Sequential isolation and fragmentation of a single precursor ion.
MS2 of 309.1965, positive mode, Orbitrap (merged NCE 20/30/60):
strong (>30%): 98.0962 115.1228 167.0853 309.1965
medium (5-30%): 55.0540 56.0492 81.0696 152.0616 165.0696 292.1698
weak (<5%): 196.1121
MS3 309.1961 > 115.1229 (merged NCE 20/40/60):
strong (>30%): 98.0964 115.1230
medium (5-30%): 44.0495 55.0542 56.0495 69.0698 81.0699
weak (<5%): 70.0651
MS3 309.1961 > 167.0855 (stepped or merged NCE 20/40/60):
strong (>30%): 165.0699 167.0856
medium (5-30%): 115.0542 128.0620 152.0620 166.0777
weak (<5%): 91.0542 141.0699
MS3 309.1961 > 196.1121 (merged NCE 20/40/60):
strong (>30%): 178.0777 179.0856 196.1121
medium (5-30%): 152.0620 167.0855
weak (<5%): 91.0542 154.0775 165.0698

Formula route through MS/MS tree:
C20H25N2O+ -(C14H10O)-> C6H15N2+
C20H25N2O+ -(C7H14N2O)-> C13H11+
C20H25N2O+ -(C6H11NO)-> C14H14N+
Question: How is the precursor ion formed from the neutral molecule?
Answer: [M+H]+
Question: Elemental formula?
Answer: C20H24N2O
Question: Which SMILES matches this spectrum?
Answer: CC1CC(CN)CN1C(=O)Cc1ccc(-c2ccccc2)cc1
